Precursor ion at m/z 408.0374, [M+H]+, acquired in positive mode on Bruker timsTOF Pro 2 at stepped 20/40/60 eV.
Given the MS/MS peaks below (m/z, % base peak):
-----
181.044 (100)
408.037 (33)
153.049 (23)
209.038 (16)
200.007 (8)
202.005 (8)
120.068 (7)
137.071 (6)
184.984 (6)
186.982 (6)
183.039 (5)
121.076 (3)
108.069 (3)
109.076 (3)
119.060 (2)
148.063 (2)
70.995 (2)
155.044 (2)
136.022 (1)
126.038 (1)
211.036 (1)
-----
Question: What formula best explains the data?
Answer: C17H18BrN3O2S
Question: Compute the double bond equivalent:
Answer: 10
Question: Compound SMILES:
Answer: Cc1ccc(N(C)C(=O)Cc2csc(N3CCCC3=O)n2)cc1Br
